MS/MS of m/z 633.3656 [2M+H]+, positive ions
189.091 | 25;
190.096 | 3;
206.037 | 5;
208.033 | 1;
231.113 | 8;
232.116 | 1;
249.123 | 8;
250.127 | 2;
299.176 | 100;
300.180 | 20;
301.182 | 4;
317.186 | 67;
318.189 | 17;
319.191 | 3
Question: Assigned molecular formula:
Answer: C18H24N2O3
Question: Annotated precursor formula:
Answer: C36H49N4O6+
Question: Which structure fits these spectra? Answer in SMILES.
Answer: O=C1CCCC(CNC(=O)c2cccc(OC3CCCC3)c2)N1
Question: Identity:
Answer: 3-(cyclopentyloxy)-N-{[(2R)-6-oxopiperidin-2-yl]methyl}benzamide
Question: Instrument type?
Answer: Bruker timsTOF Pro 2
Question: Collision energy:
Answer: 40 eV
Question: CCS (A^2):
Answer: 249.3
